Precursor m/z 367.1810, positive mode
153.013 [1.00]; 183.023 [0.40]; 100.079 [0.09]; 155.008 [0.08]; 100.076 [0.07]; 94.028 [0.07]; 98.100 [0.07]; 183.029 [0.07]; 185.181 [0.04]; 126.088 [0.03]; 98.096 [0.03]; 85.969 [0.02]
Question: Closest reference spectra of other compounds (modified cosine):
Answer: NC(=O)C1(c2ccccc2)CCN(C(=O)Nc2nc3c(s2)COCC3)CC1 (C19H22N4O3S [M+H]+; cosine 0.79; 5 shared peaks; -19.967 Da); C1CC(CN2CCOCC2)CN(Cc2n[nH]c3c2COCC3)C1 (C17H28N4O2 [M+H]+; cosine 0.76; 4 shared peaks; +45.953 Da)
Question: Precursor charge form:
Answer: [M+H]+
Question: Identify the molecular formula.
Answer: C17H26N4O3S
Question: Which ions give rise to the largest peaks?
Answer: 100.076 C5H10NO+, 98.096 C6H12N+, 94.028 C5H4NO+
Question: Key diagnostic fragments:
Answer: 100.076 = methylene-morpholinium
Question: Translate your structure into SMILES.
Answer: O=C(Nc1nc2c(s1)COCC2)N1CCCC(CN2CCOCC2)C1
Question: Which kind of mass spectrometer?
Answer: Bruker timsTOF Pro 2
Question: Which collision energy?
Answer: 60 eV
Question: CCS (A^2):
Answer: 186.4
